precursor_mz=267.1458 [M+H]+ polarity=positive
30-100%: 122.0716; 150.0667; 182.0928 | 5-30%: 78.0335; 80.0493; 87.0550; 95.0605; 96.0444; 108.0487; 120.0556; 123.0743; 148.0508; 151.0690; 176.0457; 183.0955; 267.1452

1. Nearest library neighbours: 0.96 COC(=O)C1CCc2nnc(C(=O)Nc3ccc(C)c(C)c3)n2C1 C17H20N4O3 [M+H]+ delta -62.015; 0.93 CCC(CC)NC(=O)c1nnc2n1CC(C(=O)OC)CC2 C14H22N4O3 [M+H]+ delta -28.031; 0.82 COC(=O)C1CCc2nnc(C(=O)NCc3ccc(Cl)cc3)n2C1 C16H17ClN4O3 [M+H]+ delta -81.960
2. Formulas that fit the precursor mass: C12H18N4O3 (+2.4 ppm), C10H23N2O4P (-3.8 ppm), C7H19ClN8O (+5.6 ppm), C11H22O7 (+7.4 ppm); 11 CHNOPSFCl formulas within 10 ppm
3. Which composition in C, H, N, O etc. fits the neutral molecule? C12H18N4O3
4. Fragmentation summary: 182.0928 C8H12N3O2+, 176.0457 C8H6N3O2+, 150.0667 C7H8N3O+, 148.0508 C7H6N3O+, 122.0716 C6H8N3+, 120.0556 C6H6N3+
5. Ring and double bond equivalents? 6
6. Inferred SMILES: COC(=O)C1CCc2nnc(C(=O)NC(C)C)n2C1
7. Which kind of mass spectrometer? Bruker timsTOF Pro 2
8. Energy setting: 40 eV
9. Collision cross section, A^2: 162.7
